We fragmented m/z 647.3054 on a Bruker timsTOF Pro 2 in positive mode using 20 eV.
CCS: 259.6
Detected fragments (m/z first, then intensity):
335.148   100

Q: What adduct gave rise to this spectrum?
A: [2M+Na]+
Q: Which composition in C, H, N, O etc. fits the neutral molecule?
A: C17H20N4O2
